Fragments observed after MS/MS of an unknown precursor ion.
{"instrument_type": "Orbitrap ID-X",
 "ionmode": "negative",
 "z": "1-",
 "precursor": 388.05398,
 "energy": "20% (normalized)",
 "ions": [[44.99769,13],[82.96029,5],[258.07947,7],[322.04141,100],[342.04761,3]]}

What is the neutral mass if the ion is [M+HCOO]-? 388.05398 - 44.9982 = 343.0558 Da.
5 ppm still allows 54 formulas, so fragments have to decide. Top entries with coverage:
C14H15ClFN3O2S +0.1 ppm, 100%
C11H18FNO6S2 -0.5 ppm, 100%
C7H14F5N5OS2 -0.6 ppm, 100%
C11H19Cl2F4NS +1.9 ppm, 100%
C16H19Cl2NOS -1.9 ppm, 100%
Product-ion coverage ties C14H15ClFN3O2S with C11H18FNO6S2; formula assigned as C14H15ClFN3O2S (+0.1 ppm, RDBE 8).
Formulas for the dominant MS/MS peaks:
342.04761 C14H14ClFN3O2S-, loss of formic acid from the adduct (CH2O2)
322.04141 C14H13ClN3O2S-, loss of CH3FO2
Parts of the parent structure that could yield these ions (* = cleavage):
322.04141 *c1ccc(Cl)cc1S(=O)(=O)N1CCCC(c2ncc[nH]2)C1
The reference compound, O=S(=O)(c1cc(Cl)ccc1F)N1CCCC(c2ncc[nH]2)C1, has the formula C14H15ClFN3O2S.
